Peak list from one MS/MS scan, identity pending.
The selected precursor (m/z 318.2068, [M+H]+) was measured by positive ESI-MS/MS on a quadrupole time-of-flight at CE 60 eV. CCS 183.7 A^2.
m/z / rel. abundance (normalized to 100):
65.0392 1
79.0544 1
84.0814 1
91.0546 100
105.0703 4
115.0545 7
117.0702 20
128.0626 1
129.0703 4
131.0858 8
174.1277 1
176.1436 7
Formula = C19H27NO3
Smiles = CC(C)(CCC(=O)O)C(=O)N1CCC(Cc2ccccc2)CC1
